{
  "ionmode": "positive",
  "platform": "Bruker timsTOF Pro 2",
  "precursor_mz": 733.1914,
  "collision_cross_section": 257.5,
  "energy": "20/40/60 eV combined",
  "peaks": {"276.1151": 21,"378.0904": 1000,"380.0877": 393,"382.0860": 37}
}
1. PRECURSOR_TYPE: [2M+Na]+
2. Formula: C17H22ClNO3S
3. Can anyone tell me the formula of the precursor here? C34H44Cl2N2NaO6S2+
4. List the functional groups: amide, sulfone, benzene ring, aryl chloride
5. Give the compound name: 1-{7'-chloro-1',2'-dihydrospiro[cyclopentane-1,3'-indol]-1'-yl}-4-methanesulfonylbutan-1-one
6. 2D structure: CS(=O)(=O)CCCC(=O)N1CC2(CCCC2)c2cccc(Cl)c21
